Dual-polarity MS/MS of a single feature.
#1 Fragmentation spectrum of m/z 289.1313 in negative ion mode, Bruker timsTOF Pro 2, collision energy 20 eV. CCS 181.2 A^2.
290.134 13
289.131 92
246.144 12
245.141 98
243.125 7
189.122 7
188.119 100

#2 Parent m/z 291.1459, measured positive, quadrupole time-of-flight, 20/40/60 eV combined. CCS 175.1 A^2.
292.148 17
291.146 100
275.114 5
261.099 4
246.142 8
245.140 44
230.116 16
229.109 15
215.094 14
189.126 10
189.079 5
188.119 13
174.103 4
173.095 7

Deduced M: 290.1386 from 289.1313 as [M-H]-; 290.1386 from 291.1459 as [M+H]+.
Formula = C14H18N4O3
Fragments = from the [M-H]- precursor, 245.141 C13H17N4O-, 243.125 C13H15N4O-, 188.119 C11H14N3-
Smiles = Cn1nc(C(C)(C)C)c2cc(C(=O)NCC(=O)O)cnc21
